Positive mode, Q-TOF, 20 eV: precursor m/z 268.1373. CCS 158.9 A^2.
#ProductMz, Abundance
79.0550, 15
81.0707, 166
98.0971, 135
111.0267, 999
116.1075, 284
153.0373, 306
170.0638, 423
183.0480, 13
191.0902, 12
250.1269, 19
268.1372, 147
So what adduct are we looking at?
[M+H]+
Top-ranked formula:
C14H21NO2S
2D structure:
N(C(=O)CCc1ccc(C)s1)C1(CO)CCCC1
